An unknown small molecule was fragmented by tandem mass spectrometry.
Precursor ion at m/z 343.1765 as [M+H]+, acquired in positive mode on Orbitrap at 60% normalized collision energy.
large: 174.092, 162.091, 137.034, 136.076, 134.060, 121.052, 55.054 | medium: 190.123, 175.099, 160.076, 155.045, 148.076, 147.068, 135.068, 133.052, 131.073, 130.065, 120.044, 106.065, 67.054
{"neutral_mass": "342.1692", "precursor_ion": "C18H23N4O3+", "fragments": "136.076 C8H10NO+; 121.052 C7H7NO+; 55.054 C4H7+", "formula": "C18H22N4O3", "rdbe": "10", "groups": "amide; methoxy; aniline nitrogen; benzene ring; piperidine", "smiles": "COc1ccccc1N1CCC(NC(=O)c2ccc(=O)n(C)n2)CC1"}
